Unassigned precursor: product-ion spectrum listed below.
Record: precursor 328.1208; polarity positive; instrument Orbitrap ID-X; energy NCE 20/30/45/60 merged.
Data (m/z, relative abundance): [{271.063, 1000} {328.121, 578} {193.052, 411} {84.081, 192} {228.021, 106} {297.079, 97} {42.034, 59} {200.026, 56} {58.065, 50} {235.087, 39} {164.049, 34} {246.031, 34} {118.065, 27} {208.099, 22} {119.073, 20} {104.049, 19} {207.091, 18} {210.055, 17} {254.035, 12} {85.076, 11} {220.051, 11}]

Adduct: [M+H]+
Formula: C18H18ClN3O
Smiles: N1(C)CCN(C2=Nc3ccccc3Oc3ccc(Cl)cc32)CC1
Name: loxapine
